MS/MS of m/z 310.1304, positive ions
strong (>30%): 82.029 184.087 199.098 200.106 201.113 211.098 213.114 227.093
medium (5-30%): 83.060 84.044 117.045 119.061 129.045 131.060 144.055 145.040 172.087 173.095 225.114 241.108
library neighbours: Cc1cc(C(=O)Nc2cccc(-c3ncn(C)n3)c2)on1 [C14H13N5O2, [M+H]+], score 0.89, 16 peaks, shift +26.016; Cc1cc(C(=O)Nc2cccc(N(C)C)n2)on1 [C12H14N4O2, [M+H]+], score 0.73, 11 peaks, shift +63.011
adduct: [M+H]+
neutral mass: 309.1226
candidate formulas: C16H15N5O2 (+1.8 ppm), C8H20ClN9S (-6.4 ppm), C9H20FN7S2 (+8.3 ppm), C7H18F3N5O5 (-9.3 ppm); 32 CHNOPSFCl formulas within 10 ppm
formula: C16H15N5O2
fragments: 227.093 C12H11N4O+, 211.098 C12H11N4+, 201.113 C11H13N4+, 199.098 C11H11N4+, 184.087 C11H10N3+, 129.045 C8H5N2+, 84.044 C4H6NO+, 82.029 C4H4NO+
smiles: Cc1cc(C(=O)Nc2cccc(-c3nc(C4CC4)n[nH]3)c2)on1
instrument: Bruker timsTOF Pro 2
collision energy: 40 eV
ccs: 182.5
